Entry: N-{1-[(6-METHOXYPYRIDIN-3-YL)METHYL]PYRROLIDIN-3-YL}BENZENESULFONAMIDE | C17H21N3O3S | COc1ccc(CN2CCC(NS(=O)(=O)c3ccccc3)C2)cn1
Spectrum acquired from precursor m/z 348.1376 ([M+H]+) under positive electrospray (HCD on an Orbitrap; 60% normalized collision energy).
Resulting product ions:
53.038 [18]
67.054 [6]
94.065 [16]
122.060 [100]
